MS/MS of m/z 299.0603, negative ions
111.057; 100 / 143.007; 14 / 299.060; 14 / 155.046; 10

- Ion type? [M-H]-
- Best-fit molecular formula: C13H14ClFN2O3
- Formula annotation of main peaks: 155.046 C6H7N2O3-, 143.007 C7H5ClF-, 111.057 C5H7N2O-
- Annotated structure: O=C(O)CC1C(=O)NCCN1Cc1ccc(F)cc1Cl
- Instrument: Orbitrap ID-X
- Which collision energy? 20% (normalized)
